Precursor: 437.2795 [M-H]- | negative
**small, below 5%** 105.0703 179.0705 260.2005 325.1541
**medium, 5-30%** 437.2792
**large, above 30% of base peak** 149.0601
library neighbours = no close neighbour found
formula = C27H38N2O3
fragments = 260.2005 C17H26NO-, 149.0601 C9H9O2-
groups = amide, methoxy, benzene ring
smiles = CCCC(N(NC(=O)c1cccc(OC)c1CC)C(=O)c1cc(C)cc(C)c1)C(C)(C)C
name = Veledimex
instrument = Orbitrap ID-X
collision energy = NCE 30
